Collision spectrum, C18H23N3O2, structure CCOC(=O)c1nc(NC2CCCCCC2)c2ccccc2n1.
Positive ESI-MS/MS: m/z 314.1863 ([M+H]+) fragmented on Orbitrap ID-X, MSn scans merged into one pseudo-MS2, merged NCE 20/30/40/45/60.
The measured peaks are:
m/z 162.0661 (I 999)
m/z 144.0555 (I 747)
m/z 218.0924 (I 517)
m/z 258.1600 (I 496)
m/z 145.0395 (I 339)
m/z 55.0541 (I 305)
m/z 117.0446 (I 284)
m/z 146.0711 (I 266)
m/z 90.0337 (I 225)
m/z 75.0228 (I 166)
m/z 130.0399 (I 151)
m/z 129.0446 (I 135)
m/z 190.0610 (I 105)
m/z 242.1651 (I 103)
m/z 51.0229 (I 100)
m/z 102.0337 (I 97)
